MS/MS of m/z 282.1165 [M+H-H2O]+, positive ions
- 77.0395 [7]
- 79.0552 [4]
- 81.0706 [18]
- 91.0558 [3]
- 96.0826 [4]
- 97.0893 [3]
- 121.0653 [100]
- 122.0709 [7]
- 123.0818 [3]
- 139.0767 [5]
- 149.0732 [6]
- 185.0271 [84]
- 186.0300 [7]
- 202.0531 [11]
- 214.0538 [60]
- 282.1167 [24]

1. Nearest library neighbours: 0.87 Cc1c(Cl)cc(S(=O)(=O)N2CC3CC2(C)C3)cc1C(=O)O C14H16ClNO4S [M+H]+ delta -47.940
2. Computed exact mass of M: 299.1191
3. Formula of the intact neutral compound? C14H21NO4S
4. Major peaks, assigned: 214.0538 C9H12NO3S+, 185.0271 C8H9O3S+, 121.0653 C8H9O+
5. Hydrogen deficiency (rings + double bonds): 5
6. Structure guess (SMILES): CCOc1cccc(S(=O)(=O)NCC2CCCC2O)c1
7. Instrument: Bruker timsTOF Pro 2
8. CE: 20 eV
9. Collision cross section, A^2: 164.1
